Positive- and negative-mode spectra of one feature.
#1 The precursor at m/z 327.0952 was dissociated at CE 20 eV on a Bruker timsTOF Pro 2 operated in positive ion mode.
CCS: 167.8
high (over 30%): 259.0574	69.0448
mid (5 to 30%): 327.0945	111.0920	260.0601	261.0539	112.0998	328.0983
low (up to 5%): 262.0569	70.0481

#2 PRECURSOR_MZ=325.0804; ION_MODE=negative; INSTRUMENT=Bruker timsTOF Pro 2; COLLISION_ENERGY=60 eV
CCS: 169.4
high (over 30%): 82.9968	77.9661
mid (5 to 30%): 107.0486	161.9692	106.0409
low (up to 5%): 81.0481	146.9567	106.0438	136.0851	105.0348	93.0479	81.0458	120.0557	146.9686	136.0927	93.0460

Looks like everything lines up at 326.0879 from 327.0952 as [M+H]+; 326.0877 from 325.0804 as [M-H]- neutral.
- Formula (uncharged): C13H18N4O2S2
- Fragment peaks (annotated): from the [M+H]+ precursor, 259.0574 C10H15N2O2S2+, 112.0998 C6H12N2+, 111.0920 C6H11N2+, 69.0448 C3H5N2+
- Structure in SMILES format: CCN1CCN(S(=O)(=O)c2cccs2)CC1c1ncc[nH]1
- Compound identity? 1-ethyl-2-(1H-imidazol-2-yl)-4-(thiophene-2-sulfonyl)piperazine
